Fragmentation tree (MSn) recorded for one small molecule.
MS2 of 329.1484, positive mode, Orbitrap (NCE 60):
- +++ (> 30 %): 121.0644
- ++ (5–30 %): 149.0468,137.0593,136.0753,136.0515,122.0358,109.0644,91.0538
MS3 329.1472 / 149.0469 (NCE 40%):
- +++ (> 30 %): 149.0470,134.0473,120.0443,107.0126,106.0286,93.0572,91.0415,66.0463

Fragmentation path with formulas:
C18H21N2O4+, minus C10H14NO2 gives C8H7NO2+
Give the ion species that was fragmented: [M+H]+
Suggest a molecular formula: C18H20N2O4
Elucidated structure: COc1ccc(CC(=O)NN=Cc2cccc(OC)c2OC)cc1
